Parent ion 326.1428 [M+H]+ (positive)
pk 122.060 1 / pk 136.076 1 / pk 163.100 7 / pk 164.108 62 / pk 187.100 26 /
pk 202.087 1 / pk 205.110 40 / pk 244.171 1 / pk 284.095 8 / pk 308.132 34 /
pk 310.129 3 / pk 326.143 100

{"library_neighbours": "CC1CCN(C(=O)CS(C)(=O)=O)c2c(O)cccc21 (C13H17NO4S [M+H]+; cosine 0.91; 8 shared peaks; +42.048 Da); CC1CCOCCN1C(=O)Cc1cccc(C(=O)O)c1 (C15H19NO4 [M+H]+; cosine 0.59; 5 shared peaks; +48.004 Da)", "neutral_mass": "325.1348", "formula": "C16H23NO4S", "neutral_losses": "H2O (water) to 308.132", "smiles": "CC(C)CS(=O)(=O)CC(=O)N1CCC(C)c2cccc(O)c21", "name": "1-(8-hydroxy-4-methyl-1,2,3,4-tetrahydroquinolin-1-yl)-2-(2-methylpropanesulfonyl)ethan-1-one", "instrument": "Bruker timsTOF Pro 2", "collision_energy": "20 eV", "ccs": "172.6"}
